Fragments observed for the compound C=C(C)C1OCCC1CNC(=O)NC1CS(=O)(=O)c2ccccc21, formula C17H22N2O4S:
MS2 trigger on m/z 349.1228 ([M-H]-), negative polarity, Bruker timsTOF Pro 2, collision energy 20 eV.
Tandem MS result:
{111.0814, 5%} [C7H11O-]  {118.0662, 44%} [C8H8N-]  {144.0450, 7%} [C9H6NO-]  {164.0168, 4%} [C8H6NOS-]  {165.0011, 6%} [C8H5O2S-]  {182.0284, 100%} [C8H8NO2S-]  {183.1151, 4%} [C9H15N2O2-]  {285.1594, 17%} [C17H21N2O2-]  {349.1231, 99%} [C17H21N2O4S-]
CCS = 184.0
